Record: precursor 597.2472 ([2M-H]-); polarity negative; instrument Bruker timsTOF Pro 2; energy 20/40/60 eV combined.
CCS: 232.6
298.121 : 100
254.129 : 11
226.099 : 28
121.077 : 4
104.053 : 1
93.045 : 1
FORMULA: C16H17N3O3
SMILES: O=C(O)c1cccc(CNC(=O)c2cnc3n2CCCC3)c1
NAME: 3-[({5H,6H,7H,8H-imidazo[1,2-a]pyridin-3-yl}formamido)methyl]benzoic acid
